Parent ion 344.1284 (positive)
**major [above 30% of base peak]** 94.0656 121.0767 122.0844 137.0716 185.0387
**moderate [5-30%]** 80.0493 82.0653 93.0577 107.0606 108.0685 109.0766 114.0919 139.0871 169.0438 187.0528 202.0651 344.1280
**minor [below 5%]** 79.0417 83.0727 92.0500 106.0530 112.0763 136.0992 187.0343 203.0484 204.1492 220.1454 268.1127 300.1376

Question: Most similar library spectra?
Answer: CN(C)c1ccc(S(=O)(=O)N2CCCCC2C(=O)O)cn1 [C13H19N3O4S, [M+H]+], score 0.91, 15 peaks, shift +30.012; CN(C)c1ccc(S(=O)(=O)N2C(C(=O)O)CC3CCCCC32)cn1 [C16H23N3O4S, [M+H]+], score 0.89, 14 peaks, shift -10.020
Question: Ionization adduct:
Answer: [M+H]+
Question: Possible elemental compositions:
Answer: C14H21N3O5S (+2.7 ppm), C12H23F2N3O2S2 (+3.3 ppm), C17H23F2NS2 (-8.4 ppm), C19H21NO3S (-9.0 ppm); 68 CHNOPSFCl formulas within 10 ppm
Question: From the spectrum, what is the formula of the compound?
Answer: C14H21N3O5S
Question: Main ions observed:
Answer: 185.0387 C7H9N2O2S+; 122.0844 C7H10N2+; 121.0767 C7H9N2+; 114.0919 C6H12NO+; 94.0656 C6H8N+
Question: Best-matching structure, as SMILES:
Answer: COCC1(C(=O)O)CCCN1S(=O)(=O)c1ccc(N(C)C)nc1
Question: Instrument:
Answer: Bruker timsTOF Pro 2
Question: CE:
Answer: 40 eV
Question: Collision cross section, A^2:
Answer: 177.5
